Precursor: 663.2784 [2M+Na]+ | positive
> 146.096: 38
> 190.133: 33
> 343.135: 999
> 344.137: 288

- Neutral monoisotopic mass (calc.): 320.1449
- Formula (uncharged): C16H18F2N4O
- Which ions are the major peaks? 146.096 C10H12N+
- Notes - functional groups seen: amide, aniline nitrogen, benzene ring, pyrrolidine, pyrazole
- SMILES: c1cccc(N2CCCC2C(=O)Nc2ccn(CC(F)F)n2)c1
- Instrument: Bruker timsTOF Pro 2
- Energy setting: 60 eV
- Collision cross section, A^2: 251.9
